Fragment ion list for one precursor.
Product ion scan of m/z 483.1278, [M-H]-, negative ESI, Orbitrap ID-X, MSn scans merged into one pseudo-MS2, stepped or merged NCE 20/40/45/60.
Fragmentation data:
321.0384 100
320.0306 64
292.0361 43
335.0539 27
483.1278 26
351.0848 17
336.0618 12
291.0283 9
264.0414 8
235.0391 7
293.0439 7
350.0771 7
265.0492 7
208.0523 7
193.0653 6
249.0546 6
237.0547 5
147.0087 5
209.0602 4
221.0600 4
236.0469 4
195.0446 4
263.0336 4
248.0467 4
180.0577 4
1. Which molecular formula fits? C25H24O10
2. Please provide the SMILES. c1(O)cc2oc3c(OC)c(-c4ccc(O)cc4)cc(OC)c3c2cc1OC1OC(CO)C(O)C1O
